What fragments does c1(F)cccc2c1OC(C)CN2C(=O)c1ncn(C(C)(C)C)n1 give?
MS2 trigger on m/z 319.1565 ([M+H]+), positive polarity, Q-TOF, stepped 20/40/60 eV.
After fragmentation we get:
263.095(100), 96.020(31), 168.082(30), 138.035(15), 194.062(11), 166.067(6), 167.075(5), 69.009(3), 126.036(3), 154.030(2), 152.051(2), 245.084(2)
Collision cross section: 174.8
